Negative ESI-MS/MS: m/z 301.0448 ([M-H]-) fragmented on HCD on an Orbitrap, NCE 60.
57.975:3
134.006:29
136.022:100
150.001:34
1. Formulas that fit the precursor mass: C10H12ClFN6S (+1.3 ppm), C15H11FN2O2S (-1.5 ppm), C18H10N2OS (+2.3 ppm); 35 CHNOPSFCl formulas within 5 ppm
2. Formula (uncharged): C15H11FN2O2S
3. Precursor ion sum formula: C15H10FN2O2S-
4. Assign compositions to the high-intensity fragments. 134.006 C7H4NS-
5. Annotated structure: O=C(Cn1c(=O)sc2ccccc21)Nc1cccc(F)c1
6. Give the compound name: N-(3-fluorophenyl)-2-(2-oxo-1,3-benzothiazol-3(2H)-yl)acetamide
